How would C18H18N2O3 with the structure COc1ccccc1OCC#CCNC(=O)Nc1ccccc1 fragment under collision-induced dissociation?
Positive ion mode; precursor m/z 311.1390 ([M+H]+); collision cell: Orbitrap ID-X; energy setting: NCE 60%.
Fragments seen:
| mass/charge | abundance | Ion |
| --- | --- | --- |
| 41.0384 | 11 | C3H5+ |
| 68.0491 | 100 | C4H6N+ |
| 91.0538 | 3 | C7H7+ |
| 92.0491 | 13 | C6H6N+ |
| 93.0570 | 7 | C6H7N+ |
| 94.0648 | 16 | C6H8N+ |
| 95.0488 | 7 | C6H7O+ |
| 105.0445 | 3 | C6H5N2+ |
| 105.0696 | 4 | C8H9+ |
| 115.0540 | 11 | C9H7+ |
| 119.0601 | 3 | C7H7N2+ |
| 120.0441 | 5 | C7H6NO+ |
| 144.0806 | 2 | C10H10N+ |
| 159.0915 | 3 | C10H11N2+ |
| 160.0518 | 6 | C10H8O2+ |
| 187.0868 | 2 | C11H11N2O+ |
